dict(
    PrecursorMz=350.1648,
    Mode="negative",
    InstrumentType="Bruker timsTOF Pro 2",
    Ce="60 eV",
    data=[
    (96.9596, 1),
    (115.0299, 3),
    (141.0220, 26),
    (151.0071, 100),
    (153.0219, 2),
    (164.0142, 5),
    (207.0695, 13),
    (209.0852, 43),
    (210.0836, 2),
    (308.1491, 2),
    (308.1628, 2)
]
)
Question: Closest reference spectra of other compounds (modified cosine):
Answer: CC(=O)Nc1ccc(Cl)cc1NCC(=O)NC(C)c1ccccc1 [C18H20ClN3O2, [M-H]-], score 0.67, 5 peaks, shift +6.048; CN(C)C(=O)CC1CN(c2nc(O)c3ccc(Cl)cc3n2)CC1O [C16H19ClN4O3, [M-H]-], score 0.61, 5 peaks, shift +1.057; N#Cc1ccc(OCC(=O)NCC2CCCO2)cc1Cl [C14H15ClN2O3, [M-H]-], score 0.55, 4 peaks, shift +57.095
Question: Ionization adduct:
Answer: [M-H]-
Question: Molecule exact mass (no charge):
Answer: 351.1714
Question: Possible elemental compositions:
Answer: C18H26ClN3O2 (+2.1 ppm), C16H25N5O2S (-2.3 ppm), C8H24ClF2N9O2 (+3.2 ppm), C13H26FN5O3S (-5.6 ppm), C13H23F6N3O (-7.0 ppm); 42 CHNOPSFCl formulas within 10 ppm
Question: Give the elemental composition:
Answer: C18H26ClN3O2
Question: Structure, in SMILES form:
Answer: CC(=O)NC(C(=O)Nc1cc(Cl)ccc1N1CCCCC1)C(C)C
Question: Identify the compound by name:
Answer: N-[5-chloro-2-(piperidin-1-yl)phenyl]-2-acetamido-3-methylbutanamide
